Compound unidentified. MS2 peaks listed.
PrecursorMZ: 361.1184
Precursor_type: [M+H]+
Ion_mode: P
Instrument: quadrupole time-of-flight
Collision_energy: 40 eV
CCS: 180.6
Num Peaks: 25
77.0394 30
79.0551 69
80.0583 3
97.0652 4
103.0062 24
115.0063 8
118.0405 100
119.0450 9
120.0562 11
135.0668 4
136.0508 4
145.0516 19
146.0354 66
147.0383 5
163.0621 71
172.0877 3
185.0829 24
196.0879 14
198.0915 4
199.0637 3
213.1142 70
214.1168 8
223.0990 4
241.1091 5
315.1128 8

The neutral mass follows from [M+H]+ as 361.1184 - 1.0073 = 360.1111 Da.
Elemental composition C16H17ClN6O2 (+2.7 ppm, RDBE 11), picked from 110 formulas within 10 ppm.
Product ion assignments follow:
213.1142 C12H13N4+, loss of C4H5ClN2O2
163.0621 C7H7N4O+, loss of C9H11ClN2O
146.0354 C7H4N3O+, loss of C9H14ClN3O
118.0405 C6H4N3+, loss of C10H14ClN3O2
79.0551 C6H7+, loss of C10H11ClN6O2
Likely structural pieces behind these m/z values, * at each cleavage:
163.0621 *NC(=O)c1ccn2ccnc2n1
146.0354 *C(=O)c1ccn2ccnc2n1
118.0405 *c1ccn2ccnc2n1
The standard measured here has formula C16H17ClN6O2 and structure O=C(NC1CC(Cn2cc(Cl)cn2)CC1O)c1ccn2ccnc2n1.
